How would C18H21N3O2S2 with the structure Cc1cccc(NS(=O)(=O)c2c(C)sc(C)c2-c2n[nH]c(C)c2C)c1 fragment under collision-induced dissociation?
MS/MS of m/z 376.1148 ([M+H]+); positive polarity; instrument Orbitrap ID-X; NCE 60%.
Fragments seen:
42.0339 <0.255>
58.0651 <0.348>
106.0654 <0.405>
107.0732 <1.000>
131.0734 <0.361>
136.0218 <0.336>
149.0296 <0.452>
163.0457 <0.273>
164.0532 <0.455>
190.0565 <0.490>
205.0803 <0.530>
221.0219 <0.295>
269.0401 <0.242>
